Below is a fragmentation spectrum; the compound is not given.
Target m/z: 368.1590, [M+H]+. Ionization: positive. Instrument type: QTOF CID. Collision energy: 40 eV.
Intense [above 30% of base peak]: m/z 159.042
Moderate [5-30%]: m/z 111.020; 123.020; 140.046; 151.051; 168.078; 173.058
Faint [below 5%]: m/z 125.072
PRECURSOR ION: C18H21F3N3O2+
FRAGMENTS: 168.078 C7H10N3O2+, 159.042 C8H6F3+, 151.051 C7H7N2O2+, 140.046 C5H6N3O2+, 123.020 C5H3N2O2+, 111.020 C4H3N2O2+
FORMULA: C18H20F3N3O2
RDBE: 9
GROUPS: amide; benzene ring; pyrazole; trifluoromethyl
SMILES: CC(C)C(NC(=O)c1cnn2c1OCCC2)c1cccc(C(F)(F)F)c1
NAME: N-{2-methyl-1-[3-(trifluoromethyl)phenyl]propyl}-5H,6H,7H-pyrazolo[3,2-b][1,3]oxazine-3-carboxamide
